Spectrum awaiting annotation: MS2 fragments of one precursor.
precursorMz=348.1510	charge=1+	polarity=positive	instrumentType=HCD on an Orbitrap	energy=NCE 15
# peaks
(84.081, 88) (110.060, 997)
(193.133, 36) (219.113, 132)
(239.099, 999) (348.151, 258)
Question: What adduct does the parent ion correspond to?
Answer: [M+H]+
Question: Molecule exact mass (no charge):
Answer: 347.1445
Question: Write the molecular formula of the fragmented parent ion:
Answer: C18H20F2N3O2+
Question: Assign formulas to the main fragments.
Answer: 239.099 C12H13F2N2O+, 219.113 C12H15N2O2+, 193.133 C11H17N2O+, 110.060 C6H8NO+, 84.081 C5H10N+
Question: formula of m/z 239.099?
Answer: C12H13F2N2O+
Question: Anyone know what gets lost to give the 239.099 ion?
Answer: C6H7NO
Question: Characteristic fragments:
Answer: 84.081 = tetrahydropyridinium (piperidine type)
Question: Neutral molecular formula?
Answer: C18H19F2N3O2
Question: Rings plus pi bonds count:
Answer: 10
Question: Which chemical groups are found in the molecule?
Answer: urea, benzene ring, pyridine, piperidine, aryl fluoride
Question: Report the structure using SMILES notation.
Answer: C1(Oc2cccc(C)n2)CCN(C(=O)Nc2c(F)cccc2F)CC1
